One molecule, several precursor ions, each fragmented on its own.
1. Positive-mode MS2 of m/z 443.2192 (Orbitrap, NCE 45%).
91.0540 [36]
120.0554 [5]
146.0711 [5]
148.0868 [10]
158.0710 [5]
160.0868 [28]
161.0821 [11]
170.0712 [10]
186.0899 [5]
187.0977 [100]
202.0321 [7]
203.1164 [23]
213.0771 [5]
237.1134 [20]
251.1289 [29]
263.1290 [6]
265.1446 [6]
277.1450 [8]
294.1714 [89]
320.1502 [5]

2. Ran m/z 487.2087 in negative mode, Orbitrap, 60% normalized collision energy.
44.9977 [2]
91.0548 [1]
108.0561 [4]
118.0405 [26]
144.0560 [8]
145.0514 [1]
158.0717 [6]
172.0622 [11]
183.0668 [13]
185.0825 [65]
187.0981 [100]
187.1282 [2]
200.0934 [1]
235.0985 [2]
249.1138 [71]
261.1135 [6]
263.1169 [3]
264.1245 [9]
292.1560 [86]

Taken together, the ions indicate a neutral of 442.2119 from 443.2192 as [M+H]+, 442.2105 from 487.2087 as [M+HCOO]-.
- Composition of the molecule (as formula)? C25H26N6O2
- What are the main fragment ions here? from the [M+H]+ precursor, 294.1714 C17H20N5+, 251.1289 C15H15N4+, 187.0977 C10H11N4+, 160.0868 C9H10N3+, 91.0540 C7H7+
- SMILES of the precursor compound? COc1ccc(NC(=O)N2CCC3(C2)Nc2cccnc2N=C3NCc2ccccc2)cc1
